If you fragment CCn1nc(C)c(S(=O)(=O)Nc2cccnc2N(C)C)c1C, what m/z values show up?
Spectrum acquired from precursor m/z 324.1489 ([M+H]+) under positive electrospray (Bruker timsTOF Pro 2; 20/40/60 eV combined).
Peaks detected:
80.0497  6 C5H6N+ | 81.0572  4 | 93.0451  3 C5H5N2+ | 94.0526  4 C5H6N2+ | 95.0603  2 C5H7N2+ | 107.0607  5 C6H7N2+ | 108.0685  100 C6H8N2+ | 120.0559  4 C6H6N3+ | 122.0716  7 C6H8N3+ | 125.1077  35 C7H13N2+ | 136.0873  10 C7H10N3+ | 137.0950  27 | 187.0539  4 C7H11N2O2S+ | 200.0494  12 C7H10N3O2S+ | 324.1493  8 C14H22N5O2S+
Ion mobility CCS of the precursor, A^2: 172.1
